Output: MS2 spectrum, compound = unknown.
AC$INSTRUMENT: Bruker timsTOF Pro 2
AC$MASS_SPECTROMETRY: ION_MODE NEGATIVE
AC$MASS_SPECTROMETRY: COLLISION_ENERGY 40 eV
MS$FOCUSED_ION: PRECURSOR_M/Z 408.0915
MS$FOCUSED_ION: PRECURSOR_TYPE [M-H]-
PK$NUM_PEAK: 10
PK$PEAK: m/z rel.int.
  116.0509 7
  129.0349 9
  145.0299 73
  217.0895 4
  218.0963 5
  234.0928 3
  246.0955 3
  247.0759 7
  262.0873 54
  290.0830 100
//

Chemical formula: C22H19NO5S. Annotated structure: Cc1ccc(C2c3c(oc4ccccc4c3=O)C(=O)N2C2CCS(=O)(=O)C2)cc1. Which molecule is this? 2-(1,1-dioxo-1lambda6-thiolan-3-yl)-1-(4-methylphenyl)-1H,2H,3H,9H-chromeno[2,3-c]pyrrole-3,9-dione.
